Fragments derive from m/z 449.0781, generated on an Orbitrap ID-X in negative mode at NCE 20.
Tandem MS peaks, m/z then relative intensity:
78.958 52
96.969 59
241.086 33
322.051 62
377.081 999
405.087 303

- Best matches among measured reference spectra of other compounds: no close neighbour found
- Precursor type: [M-H]-
- What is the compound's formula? C17H16FN6O6P
- Annotate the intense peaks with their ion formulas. 405.087 C16H15FN6O4P-, 96.969 H2O4P-, 78.958 O3P-
- Neutral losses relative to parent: CO2 (carbon dioxide) to 405.087
- Chemical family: Phenylpyridines
- What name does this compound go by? Tedizolid phosphate
- Identify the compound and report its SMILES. C(OP(=O)(O)O)C1CN(c2ccc(-c3ccc(-c4nnn(C)n4)nc3)c(F)c2)C(=O)O1
